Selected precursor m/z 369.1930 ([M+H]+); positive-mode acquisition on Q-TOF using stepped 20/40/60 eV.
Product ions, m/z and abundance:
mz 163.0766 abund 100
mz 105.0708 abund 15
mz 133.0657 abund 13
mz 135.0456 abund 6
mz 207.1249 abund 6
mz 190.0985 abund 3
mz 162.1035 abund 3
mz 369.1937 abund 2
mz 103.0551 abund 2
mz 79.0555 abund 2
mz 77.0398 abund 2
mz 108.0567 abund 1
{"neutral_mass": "368.1848", "precursor_ion": "C20H25N4O3+", "fragments": "207.1249 C10H15N4O+; 190.0985 C10H12N3O+; 163.0766 C10H11O2+; 133.0657 C9H9O+; 105.0708 C8H9+", "formula": "C20H24N4O3", "rdbe": "11", "groups": "amide, aniline nitrogen, benzene ring, piperidine, pyrimidine", "smiles": "CC(C)(NC(=O)C1CCN(c2ncccn2)CC1)c1ccc2c(c1)OCO2"}
